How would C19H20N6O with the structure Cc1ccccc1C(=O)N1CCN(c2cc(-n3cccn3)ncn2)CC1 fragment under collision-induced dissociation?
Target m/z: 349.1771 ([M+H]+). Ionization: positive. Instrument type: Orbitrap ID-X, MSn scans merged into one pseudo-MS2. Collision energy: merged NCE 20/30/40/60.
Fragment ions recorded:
349.177; 0.31 | 119.049; 0.91 | 109.065; 0.10 | 107.049; 0.02 | 91.054; 1.00 | 65.038; 0.67 | 63.023; 0.03 | 51.023; 0.02
